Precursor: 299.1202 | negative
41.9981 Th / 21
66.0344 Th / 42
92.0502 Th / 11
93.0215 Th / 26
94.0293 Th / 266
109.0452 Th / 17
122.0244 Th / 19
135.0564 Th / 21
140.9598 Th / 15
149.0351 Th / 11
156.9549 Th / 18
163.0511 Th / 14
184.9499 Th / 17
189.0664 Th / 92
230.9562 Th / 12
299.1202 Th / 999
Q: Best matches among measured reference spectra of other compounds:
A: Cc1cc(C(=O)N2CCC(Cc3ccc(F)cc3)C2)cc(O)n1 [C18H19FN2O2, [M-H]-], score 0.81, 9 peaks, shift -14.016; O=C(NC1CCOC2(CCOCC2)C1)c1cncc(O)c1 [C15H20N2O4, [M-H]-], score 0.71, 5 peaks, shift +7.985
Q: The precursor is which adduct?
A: [M-H]-
Q: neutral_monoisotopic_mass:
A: 300.1274
Q: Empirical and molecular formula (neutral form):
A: C17H17FN2O2
Q: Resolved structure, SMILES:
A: O=C(c1cc[nH]c(=O)c1)N1CCC(Cc2ccc(F)cc2)C1
Q: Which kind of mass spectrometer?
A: Orbitrap ID-X
Q: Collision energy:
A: stepped or merged NCE 20/45/60
